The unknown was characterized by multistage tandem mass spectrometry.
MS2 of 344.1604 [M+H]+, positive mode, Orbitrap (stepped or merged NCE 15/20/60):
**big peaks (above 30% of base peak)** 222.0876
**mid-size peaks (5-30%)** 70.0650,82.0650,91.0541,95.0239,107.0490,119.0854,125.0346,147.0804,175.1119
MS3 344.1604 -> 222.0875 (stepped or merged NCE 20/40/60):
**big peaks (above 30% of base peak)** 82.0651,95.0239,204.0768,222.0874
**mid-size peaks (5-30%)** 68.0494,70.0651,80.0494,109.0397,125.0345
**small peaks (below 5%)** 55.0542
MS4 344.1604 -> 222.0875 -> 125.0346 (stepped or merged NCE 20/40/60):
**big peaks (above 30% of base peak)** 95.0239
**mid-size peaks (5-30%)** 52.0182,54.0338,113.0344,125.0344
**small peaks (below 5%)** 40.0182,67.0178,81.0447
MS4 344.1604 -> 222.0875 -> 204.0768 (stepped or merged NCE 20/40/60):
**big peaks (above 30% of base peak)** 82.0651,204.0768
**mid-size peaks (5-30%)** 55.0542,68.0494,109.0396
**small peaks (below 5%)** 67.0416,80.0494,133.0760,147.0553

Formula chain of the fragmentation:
C18H22N3O4+ -(C8H10O)-> C10H12N3O3+ -(C5H7NO)-> C5H5N2O2+
C18H22N3O4+ -(C8H10O)-> C10H12N3O3+ -(H2O)-> C10H10N3O2+
Q: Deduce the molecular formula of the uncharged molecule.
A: C18H21N3O4
Q: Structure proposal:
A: CCOc1ccc(C2CCCN2C(=O)Cn2ccc(C(=O)O)n2)cc1
